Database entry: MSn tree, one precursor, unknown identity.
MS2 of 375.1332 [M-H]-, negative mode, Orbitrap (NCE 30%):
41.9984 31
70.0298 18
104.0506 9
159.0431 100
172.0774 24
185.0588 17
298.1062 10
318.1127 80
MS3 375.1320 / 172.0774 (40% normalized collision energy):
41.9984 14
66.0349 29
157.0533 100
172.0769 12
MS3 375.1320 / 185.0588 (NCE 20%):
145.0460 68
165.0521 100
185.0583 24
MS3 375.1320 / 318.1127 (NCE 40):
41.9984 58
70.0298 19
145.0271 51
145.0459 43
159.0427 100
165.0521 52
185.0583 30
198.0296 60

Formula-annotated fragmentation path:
C20H18F3N2O2-, minus C10H10N2O2 gives C10H8F3-
C20H18F3N2O2-, minus C2H3NO gives C18H15F3NO-
- What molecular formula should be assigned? C20H19F3N2O2
- Structure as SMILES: CNC(=O)C(NC(=O)C1CC1c1ccc(C(F)(F)F)cc1)c1ccccc1
